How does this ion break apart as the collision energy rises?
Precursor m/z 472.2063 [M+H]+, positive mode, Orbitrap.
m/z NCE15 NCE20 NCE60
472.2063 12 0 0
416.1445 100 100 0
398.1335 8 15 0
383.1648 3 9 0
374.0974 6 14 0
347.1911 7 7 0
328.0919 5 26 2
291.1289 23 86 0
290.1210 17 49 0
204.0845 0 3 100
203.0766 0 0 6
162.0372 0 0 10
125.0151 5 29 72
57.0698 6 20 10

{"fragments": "416.1445 C23H27ClNO2S+; 398.1335 C23H25ClNOS+; 374.0974 C20H21ClNO2S+; 328.0919 C19H19ClNS+; 291.1289 C16H21NO2S+; 290.1210 C16H20NO2S+; 125.0151 C7H6Cl+; 57.0698 C4H9+", "formula": "C27H34ClNO2S", "smiles": "CC(C)c1ccc2c(c1)c(SC(C)(C)C)c(CC(C)(C)C(=O)O)n2Cc1ccc(Cl)cc1"}
